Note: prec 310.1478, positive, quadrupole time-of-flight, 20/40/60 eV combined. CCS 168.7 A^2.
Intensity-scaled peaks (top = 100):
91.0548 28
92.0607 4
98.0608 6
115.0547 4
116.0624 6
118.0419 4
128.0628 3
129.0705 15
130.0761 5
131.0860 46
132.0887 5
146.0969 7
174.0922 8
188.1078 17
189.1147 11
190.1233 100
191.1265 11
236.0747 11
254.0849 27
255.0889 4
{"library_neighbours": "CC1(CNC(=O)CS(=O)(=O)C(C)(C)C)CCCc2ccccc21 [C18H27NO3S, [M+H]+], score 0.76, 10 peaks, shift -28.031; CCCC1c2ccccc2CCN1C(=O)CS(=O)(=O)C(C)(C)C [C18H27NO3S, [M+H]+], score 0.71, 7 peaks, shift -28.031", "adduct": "[M+H]+", "formula": "C16H23NO3S", "precursor_ion": "C16H24NO3S+", "rdbe": "6", "groups": "amide, sulfone, benzene ring, pyrrolidine", "smiles": "CC(C)(C)S(=O)(=O)CC(=O)N1CCCC1c1ccccc1"}
